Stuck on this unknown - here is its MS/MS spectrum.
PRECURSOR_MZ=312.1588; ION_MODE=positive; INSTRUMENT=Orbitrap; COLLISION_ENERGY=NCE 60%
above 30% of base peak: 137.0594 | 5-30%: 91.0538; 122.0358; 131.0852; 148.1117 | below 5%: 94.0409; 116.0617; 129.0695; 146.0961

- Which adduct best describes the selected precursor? [M+H]+
- Mass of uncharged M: 311.1521
- PRECURSOR_FORMULA: C19H22NO3+
- Can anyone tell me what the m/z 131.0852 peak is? C10H11+
- Loss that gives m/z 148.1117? C9H8O3
- Diagnostic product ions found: 91.0538 = benzyl/tropylium
- Composition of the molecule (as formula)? C19H21NO3
- SMILES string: COc1cc(CC(=O)N2CCC(c3ccccc3)C2)ccc1O
